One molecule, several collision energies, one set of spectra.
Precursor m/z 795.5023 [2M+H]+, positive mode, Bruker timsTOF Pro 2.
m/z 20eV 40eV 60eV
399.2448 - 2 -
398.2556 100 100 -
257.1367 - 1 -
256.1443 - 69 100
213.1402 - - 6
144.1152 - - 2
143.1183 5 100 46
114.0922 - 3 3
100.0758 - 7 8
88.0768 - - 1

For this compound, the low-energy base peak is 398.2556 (C22H32N5O2+) and the high-energy base peak is 256.1443 (C15H18N3O+).
- Can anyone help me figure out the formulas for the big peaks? 398.2556 C22H32N5O2+, 256.1443 C15H18N3O+, 143.1183 C7H15N2O+
- Identify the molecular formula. C22H31N5O2
- Inferred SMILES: O=C(NC(c1nc2ccccc2[nH]1)C1CCCCC1)N1CC(N2CCC(O)C2)C1
